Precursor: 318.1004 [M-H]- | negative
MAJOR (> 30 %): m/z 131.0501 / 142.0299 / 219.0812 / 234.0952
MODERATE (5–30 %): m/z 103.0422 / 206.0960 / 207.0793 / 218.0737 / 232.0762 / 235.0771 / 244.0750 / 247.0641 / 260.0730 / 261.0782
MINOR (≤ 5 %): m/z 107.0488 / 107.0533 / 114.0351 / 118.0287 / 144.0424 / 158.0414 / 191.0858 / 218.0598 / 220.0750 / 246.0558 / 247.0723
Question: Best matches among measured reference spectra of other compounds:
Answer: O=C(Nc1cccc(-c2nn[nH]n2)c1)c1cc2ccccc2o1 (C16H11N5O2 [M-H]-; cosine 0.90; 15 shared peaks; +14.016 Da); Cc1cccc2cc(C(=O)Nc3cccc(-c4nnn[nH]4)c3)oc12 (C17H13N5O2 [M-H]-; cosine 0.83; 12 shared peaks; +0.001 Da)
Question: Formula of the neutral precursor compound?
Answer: C17H13N5O2
Question: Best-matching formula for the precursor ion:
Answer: C17H12N5O2-
Question: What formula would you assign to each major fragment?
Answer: 232.0762 C16H10NO-; 142.0299 C9H4NO-; 131.0501 C9H7O-
Question: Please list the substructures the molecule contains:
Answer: amide; benzene ring; furan
Question: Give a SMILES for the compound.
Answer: Cc1ccc2oc(C(=O)Nc3cccc(-c4nnn[nH]4)c3)cc2c1
Question: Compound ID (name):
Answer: 5-methyl-N-[3-(1H-1,2,3,4-tetrazol-5-yl)phenyl]-1-benzofuran-2-carboxamide
Question: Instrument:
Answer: Bruker timsTOF Pro 2
Question: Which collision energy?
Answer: 40 eV
Question: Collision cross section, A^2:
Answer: 187.4
